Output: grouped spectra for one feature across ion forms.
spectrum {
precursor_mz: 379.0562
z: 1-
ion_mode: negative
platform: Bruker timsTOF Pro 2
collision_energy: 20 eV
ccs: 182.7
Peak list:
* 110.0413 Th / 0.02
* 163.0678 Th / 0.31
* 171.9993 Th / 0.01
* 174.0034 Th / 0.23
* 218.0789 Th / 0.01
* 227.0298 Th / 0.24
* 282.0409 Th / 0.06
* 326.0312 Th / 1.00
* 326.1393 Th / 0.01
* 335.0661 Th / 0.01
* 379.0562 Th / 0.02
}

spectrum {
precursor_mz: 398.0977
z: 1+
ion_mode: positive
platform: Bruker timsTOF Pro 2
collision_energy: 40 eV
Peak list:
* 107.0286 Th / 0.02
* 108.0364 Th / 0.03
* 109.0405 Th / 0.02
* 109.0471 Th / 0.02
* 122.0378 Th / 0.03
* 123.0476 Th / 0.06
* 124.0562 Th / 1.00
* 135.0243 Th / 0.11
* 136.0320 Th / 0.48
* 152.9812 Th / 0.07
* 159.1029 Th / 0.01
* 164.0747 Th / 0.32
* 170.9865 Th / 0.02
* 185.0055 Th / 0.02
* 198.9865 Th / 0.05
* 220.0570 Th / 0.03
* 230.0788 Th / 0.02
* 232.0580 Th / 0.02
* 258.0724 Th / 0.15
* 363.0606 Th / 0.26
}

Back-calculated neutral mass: 380.0635 from 379.0562 as [M-H]-, 380.0639 from 398.0977 as [M+NH4]+.
1. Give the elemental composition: C17H14F2N2O4S
2. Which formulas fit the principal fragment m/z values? from the [M+NH4]+ precursor, 363.0606 C17H13F2N2O3S+; 198.9865 C8H4FO3S+; 135.0243 C8H4FO+; 124.0562 C7H7FN+
3. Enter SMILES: C(#N)CCN(c1ccc(F)cc1)S(=O)(=O)c1cc(C(=O)O)cc(F)c1C
4. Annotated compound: 3-[(2-cyanoethyl)(4-fluorophenyl)sulfamoyl]-5-fluoro-4-methylbenzoic acid
